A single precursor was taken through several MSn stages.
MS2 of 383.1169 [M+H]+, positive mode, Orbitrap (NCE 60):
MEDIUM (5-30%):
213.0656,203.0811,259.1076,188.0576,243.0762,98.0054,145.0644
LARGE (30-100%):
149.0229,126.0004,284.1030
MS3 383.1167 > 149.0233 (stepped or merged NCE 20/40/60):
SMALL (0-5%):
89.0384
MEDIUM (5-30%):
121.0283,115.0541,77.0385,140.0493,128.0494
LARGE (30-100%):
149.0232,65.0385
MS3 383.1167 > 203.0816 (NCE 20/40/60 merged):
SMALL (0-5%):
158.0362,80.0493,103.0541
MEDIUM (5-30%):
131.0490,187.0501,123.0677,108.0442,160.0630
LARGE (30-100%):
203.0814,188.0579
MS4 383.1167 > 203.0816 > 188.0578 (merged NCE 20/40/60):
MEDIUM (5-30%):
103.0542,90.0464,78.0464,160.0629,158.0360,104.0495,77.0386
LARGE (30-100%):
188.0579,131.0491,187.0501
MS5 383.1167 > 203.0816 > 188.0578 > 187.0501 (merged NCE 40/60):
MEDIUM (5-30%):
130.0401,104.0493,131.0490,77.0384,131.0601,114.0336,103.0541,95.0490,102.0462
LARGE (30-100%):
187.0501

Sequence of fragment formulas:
C19H19N4O3S+ -(C8H8N2OS)-> C11H11N2O2+ -(CH3)-> C10H8N2O2+ -(H)-> C10H7N2O2+
Anyone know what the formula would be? C19H18N4O3S
Proposed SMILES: c1(-c2ccc(=O)n(C3CN(C(=O)c4scnc4C)C3)n2)ccccc1OC
